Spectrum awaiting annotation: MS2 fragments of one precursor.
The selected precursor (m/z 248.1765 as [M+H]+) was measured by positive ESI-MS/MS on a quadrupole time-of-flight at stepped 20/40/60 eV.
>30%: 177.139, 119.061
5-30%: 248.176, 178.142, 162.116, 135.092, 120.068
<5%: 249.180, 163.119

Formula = C14H21N3O
Groups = amide, secondary amine, aniline nitrogen, benzene ring
Smiles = CNCC(=O)N1CC(C)CN(C)c2ccccc21
